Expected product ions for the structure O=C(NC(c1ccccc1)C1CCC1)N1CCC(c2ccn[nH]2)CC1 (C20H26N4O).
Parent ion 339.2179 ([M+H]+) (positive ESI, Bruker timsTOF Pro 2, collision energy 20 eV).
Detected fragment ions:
MZ:
178.098,195.125,145.102,91.055,152.119
I(rel):
100,22,16,7,7
